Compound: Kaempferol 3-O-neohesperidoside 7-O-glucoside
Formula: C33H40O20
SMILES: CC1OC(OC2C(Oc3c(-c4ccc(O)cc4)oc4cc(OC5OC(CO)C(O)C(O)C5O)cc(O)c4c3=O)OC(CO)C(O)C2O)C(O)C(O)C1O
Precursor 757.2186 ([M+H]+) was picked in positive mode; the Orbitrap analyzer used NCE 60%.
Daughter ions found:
- minor (0-5%): 71.049	153.018	165.018
- moderate (5-30%): 85.028
- major (30-100%): 287.055
